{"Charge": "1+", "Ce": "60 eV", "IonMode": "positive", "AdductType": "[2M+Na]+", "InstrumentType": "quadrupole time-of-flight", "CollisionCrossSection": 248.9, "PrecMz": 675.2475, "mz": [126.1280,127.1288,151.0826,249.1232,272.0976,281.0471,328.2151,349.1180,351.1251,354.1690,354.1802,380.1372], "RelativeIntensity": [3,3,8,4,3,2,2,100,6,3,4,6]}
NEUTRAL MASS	326.1300
FORMULA	C15H22N2O4S
NAME	3-(oxan-4-yl)-3-(phenylmethanesulfonamido)propanamide
SMILES	NC(=O)CC(NS(=O)(=O)Cc1ccccc1)C1CCOCC1
